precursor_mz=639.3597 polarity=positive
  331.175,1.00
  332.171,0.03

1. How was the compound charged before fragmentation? [2M+Na]+
2. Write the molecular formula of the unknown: C15H24N4O3
3. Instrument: Bruker timsTOF Pro 2
4. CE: 20 eV
5. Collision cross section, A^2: 248.7
